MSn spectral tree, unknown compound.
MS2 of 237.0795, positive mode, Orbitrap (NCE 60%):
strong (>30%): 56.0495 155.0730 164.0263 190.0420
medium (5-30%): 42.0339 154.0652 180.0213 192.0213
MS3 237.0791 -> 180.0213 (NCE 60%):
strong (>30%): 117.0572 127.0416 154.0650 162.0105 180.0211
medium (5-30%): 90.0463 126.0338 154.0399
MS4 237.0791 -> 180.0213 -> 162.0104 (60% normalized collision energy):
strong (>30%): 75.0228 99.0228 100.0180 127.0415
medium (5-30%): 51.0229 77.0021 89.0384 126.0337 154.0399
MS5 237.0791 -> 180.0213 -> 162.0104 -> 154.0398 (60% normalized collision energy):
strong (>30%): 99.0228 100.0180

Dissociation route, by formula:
C12H14ClN2O+ -(C3H7N)-> C9H7ClNO+ -(H2O)-> C9H5ClN+
- PRECURSOR_TYPE: [M+H]+
- Molecular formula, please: C12H13ClN2O
- SMILES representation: N1C(=O)C2(CCNCC2)c2ccc(Cl)cc21
